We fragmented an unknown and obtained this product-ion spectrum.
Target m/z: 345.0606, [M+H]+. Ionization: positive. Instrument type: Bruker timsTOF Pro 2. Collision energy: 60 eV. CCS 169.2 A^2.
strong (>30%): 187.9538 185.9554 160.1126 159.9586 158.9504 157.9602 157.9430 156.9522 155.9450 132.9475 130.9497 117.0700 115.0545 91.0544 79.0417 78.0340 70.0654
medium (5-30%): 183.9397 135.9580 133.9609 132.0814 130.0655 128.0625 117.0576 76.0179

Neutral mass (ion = [M+H]+): 345.0606 - 1.0073 = 344.0533 Da.
Allowing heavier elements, C17H17BrN2O fits at +2.6 ppm (RDBE 10).
Breaking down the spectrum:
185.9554 C6H5BrNO+, loss of C11H13N
157.9602 C5H5BrN+, loss of C12H13NO
155.9450 C5H3BrN+, loss of C12H15NO
117.0700 C9H9+, loss of C8H9BrN2O
91.0544 C7H7+, loss of C10H11BrN2O; benzyl/tropylium
The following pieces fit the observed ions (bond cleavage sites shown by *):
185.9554 *C(=O)c1cncc(Br)c1
157.9602 *c1cncc(Br)c1
155.9450 *c1cncc(Br)c1
117.0700 *CC(*)Cc1ccccc1
What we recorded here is 3-(2-benzylpyrrolidine-1-carbonyl)-5-bromopyridine, with formula C17H17BrN2O and SMILES O=C(c1cncc(Br)c1)N1CCCC1Cc1ccccc1.
